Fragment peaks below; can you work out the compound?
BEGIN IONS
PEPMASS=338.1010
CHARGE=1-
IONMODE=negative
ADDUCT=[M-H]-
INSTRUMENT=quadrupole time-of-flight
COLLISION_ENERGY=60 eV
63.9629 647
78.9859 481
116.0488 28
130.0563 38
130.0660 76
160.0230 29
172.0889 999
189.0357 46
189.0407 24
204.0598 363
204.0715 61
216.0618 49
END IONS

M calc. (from [M-H]-): 338.1010 + 1.0073 = 339.1083 Da
Got 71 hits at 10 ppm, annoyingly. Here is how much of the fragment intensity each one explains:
C15H21N3O2S2 +2.2 ppm, 98%
C14H23ClFNO3S +3.4 ppm, 94%
C13H23FNO4PS +3.9 ppm, 97%
Assigned: C15H21N3O2S2; ppm error +2.2; rings + double bonds 7.
Key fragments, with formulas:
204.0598 C10H10N3S-, loss of C5H10O2S
172.0889 C10H10N3-, loss of C5H10O2S2
78.9859 CH3O2S-, loss of C14H17N3S
63.9629 O2S-, loss of C15H20N3S
Which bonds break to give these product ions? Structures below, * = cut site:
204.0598 *Sc1nnc(-c2ccc(CC)cc2)[nH]1
172.0889 *c1nnc(-c2ccc(CC)cc2)[nH]1
78.9859 *S(C)(=O)=O
This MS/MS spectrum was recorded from CCc1ccc(-c2nnc(SCC(C)CS(C)(=O)=O)[nH]2)cc1, which has the formula C15H21N3O2S2.
